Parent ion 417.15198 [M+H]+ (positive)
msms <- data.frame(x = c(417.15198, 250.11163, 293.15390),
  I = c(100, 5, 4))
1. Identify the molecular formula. C19H24N6OS2
2. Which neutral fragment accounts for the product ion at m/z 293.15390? C6H4OS
3. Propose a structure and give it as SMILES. CSc1nc(N2CCCCC2)c2cnn(CCNC(=O)Cc3cccs3)c2n1
4. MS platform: Orbitrap ID-X
5. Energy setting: 20% (normalized)
